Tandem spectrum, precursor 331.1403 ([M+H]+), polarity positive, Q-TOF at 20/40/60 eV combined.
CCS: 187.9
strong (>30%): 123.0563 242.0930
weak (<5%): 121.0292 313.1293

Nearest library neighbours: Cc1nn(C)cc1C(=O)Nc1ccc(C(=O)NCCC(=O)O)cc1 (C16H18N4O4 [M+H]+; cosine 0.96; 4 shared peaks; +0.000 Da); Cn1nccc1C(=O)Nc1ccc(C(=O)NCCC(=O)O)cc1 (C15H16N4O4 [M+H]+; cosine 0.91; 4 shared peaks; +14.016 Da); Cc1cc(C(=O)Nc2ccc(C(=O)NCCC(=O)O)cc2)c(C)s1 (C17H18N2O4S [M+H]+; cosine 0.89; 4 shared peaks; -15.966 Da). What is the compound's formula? C16H18N4O4. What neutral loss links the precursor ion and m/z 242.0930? C3H7NO2. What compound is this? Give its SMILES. Cc1c(C(=O)Nc2ccc(C(=O)NCCC(=O)O)cc2)cnn1C.
